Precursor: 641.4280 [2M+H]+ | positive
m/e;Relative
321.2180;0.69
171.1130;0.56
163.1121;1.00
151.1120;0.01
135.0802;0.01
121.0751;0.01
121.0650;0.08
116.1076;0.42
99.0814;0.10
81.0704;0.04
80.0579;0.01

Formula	C18H28N2O3
Groups	urea; benzene ring
Smiles	CCCOc1ccc(CNC(=O)NC2CCCOCC2)c(C)c1
Instrument	Bruker timsTOF Pro 2
Collision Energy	40 eV
Ccs	265.8
